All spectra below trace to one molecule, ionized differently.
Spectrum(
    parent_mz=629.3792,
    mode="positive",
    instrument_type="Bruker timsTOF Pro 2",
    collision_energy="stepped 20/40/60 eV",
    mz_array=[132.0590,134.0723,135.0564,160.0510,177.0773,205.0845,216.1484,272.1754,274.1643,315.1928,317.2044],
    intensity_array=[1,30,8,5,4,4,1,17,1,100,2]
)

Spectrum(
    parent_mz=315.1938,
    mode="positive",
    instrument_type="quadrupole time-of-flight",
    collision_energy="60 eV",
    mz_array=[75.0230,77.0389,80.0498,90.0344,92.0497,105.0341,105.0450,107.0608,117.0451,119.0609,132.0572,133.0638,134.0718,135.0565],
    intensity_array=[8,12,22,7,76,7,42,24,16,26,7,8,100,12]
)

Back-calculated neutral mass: 314.1860 from 629.3792 as [2M+H]+; 314.1865 from 315.1938 as [M+H]+.
{"formula": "C16H22N6O", "fragments": "from the [2M+H]+ precursor, 315.1928 C16H23N6O+; 205.0845 C8H9N6O+", "smiles": "CC1CC(C)CC(NC(=O)c2cccc(-n3nnnc3N)c2)C1"}
